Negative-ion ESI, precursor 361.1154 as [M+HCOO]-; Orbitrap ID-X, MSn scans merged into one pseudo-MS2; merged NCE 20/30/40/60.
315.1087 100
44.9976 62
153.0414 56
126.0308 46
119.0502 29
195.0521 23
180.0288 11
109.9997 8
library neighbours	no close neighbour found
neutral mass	316.1172
formula	C15H16N4O4
groups	amide; ketone; methoxy; benzene ring
smiles	c1(C(=O)NCc2nc(OC)nc(OC)n2)ccc(C(C)=O)cc1
